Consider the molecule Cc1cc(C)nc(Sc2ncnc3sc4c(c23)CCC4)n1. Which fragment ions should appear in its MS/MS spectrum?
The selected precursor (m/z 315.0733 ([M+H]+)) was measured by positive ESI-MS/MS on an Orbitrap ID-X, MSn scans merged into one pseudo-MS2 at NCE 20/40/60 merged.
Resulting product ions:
104.049:6 175.032:34[C9H7N2S+] 182.009:22 229.079:12 256.090:70 315.073:100[C15H15N4S2+]
